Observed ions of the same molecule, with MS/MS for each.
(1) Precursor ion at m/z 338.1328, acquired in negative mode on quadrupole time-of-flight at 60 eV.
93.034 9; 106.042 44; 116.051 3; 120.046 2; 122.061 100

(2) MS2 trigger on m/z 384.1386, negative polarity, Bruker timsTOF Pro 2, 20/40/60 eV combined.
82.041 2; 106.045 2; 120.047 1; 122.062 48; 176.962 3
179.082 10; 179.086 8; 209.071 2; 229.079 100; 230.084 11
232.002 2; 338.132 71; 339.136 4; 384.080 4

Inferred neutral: 339.1401 from 338.1328 as [M-H]-, 339.1404 from 384.1386 as [M+HCOO]-
FORMULA: C16H19F2N3O3
FRAGMENTS: from the [M-H]- precursor, 122.061 C7H8NO-; 93.034 C6H5O-
SMILES: Cc1noc(C)c1CN(C)C(=O)NCc1cccc(OC(F)F)c1
